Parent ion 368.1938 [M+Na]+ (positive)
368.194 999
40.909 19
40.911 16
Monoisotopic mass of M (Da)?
345.2052
What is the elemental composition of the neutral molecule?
C19H27N3O3
Which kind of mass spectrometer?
Orbitrap ID-X
CE:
NCE 20%
